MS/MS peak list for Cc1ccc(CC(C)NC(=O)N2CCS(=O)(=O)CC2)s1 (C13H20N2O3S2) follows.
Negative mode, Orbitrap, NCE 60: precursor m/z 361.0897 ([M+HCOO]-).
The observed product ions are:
S [30-100%] | 44.9977	63.9620 [O2S-]
M [5-30%] | 41.9981 [CNO-]	59.0246 [CH3N2O-]	64.9698 [HO2S-]	134.0276 [C4H8NO2S-]
W [0-5%] | 70.0657 [C4H8N-]	78.9855 [CH3O2S-]
